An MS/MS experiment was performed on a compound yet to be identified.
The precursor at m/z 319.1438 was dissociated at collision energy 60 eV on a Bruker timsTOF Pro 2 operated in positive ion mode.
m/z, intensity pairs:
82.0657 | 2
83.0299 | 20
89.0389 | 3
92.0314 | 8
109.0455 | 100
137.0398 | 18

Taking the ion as [M+H]+, the neutral mass is 319.1438 - 1.0073 = 318.1365 Da.
Candidates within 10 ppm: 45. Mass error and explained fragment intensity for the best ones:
C10H16F2N8O2 +0.3 ppm, 100%
C15H18F4N2O +3.1 ppm, 100%
C18H17F3N2 +6.7 ppm, 100%
Both C15H18F4N2O and C18H17F3N2 annotate the same product ions, yet the formula is C15H18F4N2O (+3.1 ppm, RDBE 6).
Going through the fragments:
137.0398 C8H6FO+, loss of C7H13F3N2
92.0314 C3H4F2N+, loss of C12H15F2NO
These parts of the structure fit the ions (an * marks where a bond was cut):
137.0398 *C(=O)c1cc(F)ccc1C
We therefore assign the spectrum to FC(F)(F)CN1CCC(NC(=O)c2cc(F)ccc2C)CC1, a compound of formula C15H18F4N2O.
